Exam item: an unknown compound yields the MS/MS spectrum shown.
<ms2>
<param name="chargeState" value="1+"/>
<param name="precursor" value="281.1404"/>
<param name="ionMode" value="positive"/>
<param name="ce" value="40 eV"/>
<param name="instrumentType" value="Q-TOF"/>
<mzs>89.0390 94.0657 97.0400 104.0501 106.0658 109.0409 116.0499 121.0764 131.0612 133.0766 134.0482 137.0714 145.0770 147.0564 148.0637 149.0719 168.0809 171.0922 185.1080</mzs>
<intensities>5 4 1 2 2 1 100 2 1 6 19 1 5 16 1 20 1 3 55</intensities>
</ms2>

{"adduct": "[M+H]+", "precursor_ion": "C16H17N4O+", "formula": "C16H16N4O", "rdbe": "11", "groups": "phenol; tertiary amine; nitrile; benzene ring; pyrrolidine", "smiles": "N#Cc1ccccc1CN1CCCC1c1ccc(O)nn1"}
